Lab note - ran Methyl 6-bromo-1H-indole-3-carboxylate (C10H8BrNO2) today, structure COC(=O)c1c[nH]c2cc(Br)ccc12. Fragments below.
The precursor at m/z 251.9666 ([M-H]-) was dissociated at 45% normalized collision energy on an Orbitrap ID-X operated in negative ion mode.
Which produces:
78.9182 <1.00> [Br-]
172.0395 <0.03> [C10H6NO2-]
192.9523 <0.24> [C8H4BrN-]
219.9394 <0.15> [C9H3BrNO-]
221.9550 <0.03> [C9H5BrNO-]
236.9421 <0.04> [C9H4BrNO2-]
251.9656 <0.36> [C10H7BrNO2-]
